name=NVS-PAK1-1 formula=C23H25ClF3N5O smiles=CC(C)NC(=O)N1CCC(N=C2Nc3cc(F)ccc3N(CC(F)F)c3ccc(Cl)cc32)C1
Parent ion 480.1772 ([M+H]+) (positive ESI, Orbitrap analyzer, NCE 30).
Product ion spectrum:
70.065 9
155.118 3
395.125 28
421.104 100
480.177 11
